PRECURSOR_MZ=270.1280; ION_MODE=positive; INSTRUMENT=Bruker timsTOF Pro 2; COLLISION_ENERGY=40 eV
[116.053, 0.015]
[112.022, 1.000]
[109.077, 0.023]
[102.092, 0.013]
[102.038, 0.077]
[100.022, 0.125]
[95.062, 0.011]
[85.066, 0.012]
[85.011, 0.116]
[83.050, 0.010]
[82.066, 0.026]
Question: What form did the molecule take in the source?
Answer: [M+H]+
Question: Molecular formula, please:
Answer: C12H19N3O2S
Question: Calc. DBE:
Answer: 5
Question: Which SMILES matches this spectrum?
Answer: O=C(NCC1CCCO1)N(C)Cc1scnc1C
Question: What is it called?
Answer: 3-methyl-3-[(4-methyl-1,3-thiazol-5-yl)methyl]-1-[(oxolan-2-yl)methyl]urea
